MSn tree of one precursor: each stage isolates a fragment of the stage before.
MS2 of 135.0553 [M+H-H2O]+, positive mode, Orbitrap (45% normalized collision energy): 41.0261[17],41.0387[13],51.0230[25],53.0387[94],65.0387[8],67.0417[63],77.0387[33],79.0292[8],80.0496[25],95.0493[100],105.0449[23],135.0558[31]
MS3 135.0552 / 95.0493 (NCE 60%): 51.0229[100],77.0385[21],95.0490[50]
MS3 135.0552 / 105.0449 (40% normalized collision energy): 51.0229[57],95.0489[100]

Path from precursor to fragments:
C7H7N2O+, minus CN2 gives C6H7O+
C7H7N2O+, minus CH2O gives C6H5N2+
Formula	C7H8N2O2
Smiles	c1(C(=O)O)n[nH]c2c1CCC2
